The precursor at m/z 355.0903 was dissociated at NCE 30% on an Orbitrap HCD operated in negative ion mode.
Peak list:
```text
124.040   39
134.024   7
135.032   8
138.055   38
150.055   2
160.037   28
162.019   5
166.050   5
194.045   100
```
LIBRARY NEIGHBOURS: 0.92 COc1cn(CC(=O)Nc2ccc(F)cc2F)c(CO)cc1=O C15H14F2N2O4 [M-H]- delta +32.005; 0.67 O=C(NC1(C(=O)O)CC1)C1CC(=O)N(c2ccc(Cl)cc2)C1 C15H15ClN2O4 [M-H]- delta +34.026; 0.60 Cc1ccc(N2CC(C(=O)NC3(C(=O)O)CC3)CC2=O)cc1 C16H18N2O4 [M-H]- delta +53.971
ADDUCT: [M-H]-
CANDIDATE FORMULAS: C12H14F2N8OS (-1.0 ppm), C14H12N8O4 (-1.6 ppm), C16H15F3N2O4 (-2.3 ppm), C14H18ClFN6S (-2.9 ppm), C14H15ClF2N6O (+3.3 ppm); 56 CHNOPSFCl formulas within 5 ppm
FORMULA: C16H15F3N2O4
GROUPS: amide; alcohol; methoxy; benzene ring; pyridine; trifluoromethyl
SMILES: c1(NC(=O)Cn2cc(OC)c(=O)cc2CO)cccc(C(F)(F)F)c1
